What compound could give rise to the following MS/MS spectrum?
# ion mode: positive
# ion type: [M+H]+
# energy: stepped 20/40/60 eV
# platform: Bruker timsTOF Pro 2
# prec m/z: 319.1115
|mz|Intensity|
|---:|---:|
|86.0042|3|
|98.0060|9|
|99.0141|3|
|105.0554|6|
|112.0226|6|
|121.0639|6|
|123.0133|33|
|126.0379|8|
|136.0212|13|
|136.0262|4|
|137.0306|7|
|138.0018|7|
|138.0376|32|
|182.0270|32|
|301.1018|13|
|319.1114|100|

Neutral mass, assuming [M+H]+: 319.1115 - 1.0073 = 318.1042 Da.
Candidates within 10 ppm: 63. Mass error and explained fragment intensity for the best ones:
C16H18N2O3S +1.3 ppm, 100%
C13H19FN2O4S -2.3 ppm, 100%
C10H19N6O2PS +4.5 ppm, 97%
Equal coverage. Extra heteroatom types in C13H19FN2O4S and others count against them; C16H18N2O3S stands (+1.3 ppm, RDBE 9).
Fragment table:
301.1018 C16H17N2O2S+, loss of water (H2O)
182.0270 C8H8NO2S+, loss of C8H11NO
138.0376 C7H8NS+, loss of C9H11NO3
136.0212 C7H6NS+, loss of C9H13NO3
126.0379 C6H8NS+, loss of C10H11NO3
123.0133 C6H5NS+, loss of C10H14NO3
98.0060 C4H4NS+, loss of C12H15NO3
Q: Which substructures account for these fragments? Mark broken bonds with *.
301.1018 *c1cccc(CCNC(=O)c2cnc(C3CCCO3)s2)c1
182.0270 *C(=O)c1cnc(C2CCCO2)s1
The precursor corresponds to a C16H18N2O3S species with structure O=C(NCCc1cccc(O)c1)c1cnc(C2CCCO2)s1.
